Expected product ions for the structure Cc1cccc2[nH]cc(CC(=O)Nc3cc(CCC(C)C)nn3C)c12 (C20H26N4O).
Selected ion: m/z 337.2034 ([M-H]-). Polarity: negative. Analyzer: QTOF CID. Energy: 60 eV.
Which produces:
94.040 = 15
107.048 = 5
129.058 = 8
130.065 = 3
142.066 = 17
144.082 = 17
151.111 = 100
164.119 = 10
166.135 = 11
Ion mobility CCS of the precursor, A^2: 204.1
